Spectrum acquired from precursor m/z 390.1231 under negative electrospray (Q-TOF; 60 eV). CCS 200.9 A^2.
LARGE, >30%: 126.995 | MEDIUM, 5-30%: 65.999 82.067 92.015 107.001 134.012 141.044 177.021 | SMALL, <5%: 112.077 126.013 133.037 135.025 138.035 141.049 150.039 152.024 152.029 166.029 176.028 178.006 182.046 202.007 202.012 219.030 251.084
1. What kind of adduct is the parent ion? [M-H]-
2. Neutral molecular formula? C19H22ClN3O4
3. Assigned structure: COCCC1COCCN1C(=O)Nc1ccnc(Oc2ccccc2Cl)c1
4. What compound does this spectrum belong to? N-[2-(2-chlorophenoxy)pyridin-4-yl]-3-(2-methoxyethyl)morpholine-4-carboxamide
